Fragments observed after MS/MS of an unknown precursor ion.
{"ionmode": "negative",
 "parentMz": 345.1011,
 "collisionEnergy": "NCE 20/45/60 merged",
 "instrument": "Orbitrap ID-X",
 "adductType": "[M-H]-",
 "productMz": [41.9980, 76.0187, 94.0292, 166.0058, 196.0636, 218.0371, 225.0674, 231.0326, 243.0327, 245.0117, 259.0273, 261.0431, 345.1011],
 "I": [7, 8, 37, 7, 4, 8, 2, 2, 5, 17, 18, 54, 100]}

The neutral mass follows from [M-H]- as 345.1011 + 1.0073 = 346.1084 Da.
formula_candidates=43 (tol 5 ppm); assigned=C18H19ClN2O3; error=-0.1 ppm; rdbe=10
So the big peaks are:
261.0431 C13H10ClN2O2-, loss of C5H8O
259.0273 C13H8ClN2O2-, loss of C5H10O
245.0117 C12H6ClN2O2-, loss of C6H12O
243.0327 C13H8ClN2O-, loss of C5H10O2
196.0636 C12H8N2O-, loss of C6H10ClO2
166.0058 C8H5ClNO-, loss of C10H13NO2
94.0292 C5H4NO-, loss of C13H14ClNO2
76.0187 C5H2N-, loss of C13H16ClNO3
41.9980 CNO-, loss of C17H18ClNO2; cyanate
Record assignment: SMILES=Cc1ccc(Cl)cc1NC(=O)c1ccc(OC2CCOCC2)nc1; formula=C18H19ClN2O3
